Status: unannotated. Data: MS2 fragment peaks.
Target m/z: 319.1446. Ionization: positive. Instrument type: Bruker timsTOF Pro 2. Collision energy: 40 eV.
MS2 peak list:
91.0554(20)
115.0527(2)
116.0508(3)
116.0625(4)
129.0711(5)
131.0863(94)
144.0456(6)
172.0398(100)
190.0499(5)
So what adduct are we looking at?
[M+H]+
What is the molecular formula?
C20H18N2O2
Assigned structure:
c1ccc2c(c1)C(NC(=O)c1c[nH]c3ccccc3c1=O)C(C)C2
